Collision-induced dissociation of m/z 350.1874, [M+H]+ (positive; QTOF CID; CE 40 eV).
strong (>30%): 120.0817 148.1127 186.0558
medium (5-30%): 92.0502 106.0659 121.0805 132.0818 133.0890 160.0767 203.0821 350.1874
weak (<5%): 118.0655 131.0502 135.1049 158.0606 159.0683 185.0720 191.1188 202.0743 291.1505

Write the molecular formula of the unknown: C21H23N3O2
Give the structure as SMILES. CC(C)C(CNC(=O)c1cn(C)c(=O)c2ccccc12)c1cccnc1
